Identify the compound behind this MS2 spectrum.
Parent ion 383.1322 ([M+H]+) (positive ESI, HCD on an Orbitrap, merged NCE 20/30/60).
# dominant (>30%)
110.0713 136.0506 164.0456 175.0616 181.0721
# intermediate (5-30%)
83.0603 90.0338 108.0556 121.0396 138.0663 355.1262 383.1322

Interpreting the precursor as [M+H]+ gives M = 383.1322 - 1.0073, i.e. 382.1249 Da.
Against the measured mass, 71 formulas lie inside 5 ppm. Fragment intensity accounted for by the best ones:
C15H14N10O3 -0.3 ppm, 100%
C17H17F3N4O3 -0.9 ppm, 100%
C15H22N6O2S2 +0.9 ppm, 100%
C12H18ClF3N8O +1.3 ppm, 100%
C20H16F2N4O2 +2.1 ppm, 100%
Coverage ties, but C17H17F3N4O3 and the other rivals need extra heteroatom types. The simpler C15H14N10O3 is right (-0.3 ppm; RDBE 14).
Peak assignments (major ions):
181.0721 C7H9N4O2+, loss of C8H6N6O
175.0616 C8H7N4O+, loss of C7H8N6O2
164.0456 C7H6N3O2+, loss of C8H9N7O
138.0663 C6H8N3O+, loss of C9H7N7O2
136.0506 C6H6N3O+, loss of C9H9N7O2
121.0396 C6H5N2O+, loss of C9H10N8O2
110.0713 C5H8N3+, loss of C10H7N7O3
108.0556 C5H6N3+, loss of C10H9N7O3
83.0603 C4H7N2+, loss of C11H8N8O3
So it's Cn1ccnc1C1(CNC(=O)c2ccc(-c3nn[nH]n3)cn2)NC(=O)NC1=O, which fits C15H14N10O3.
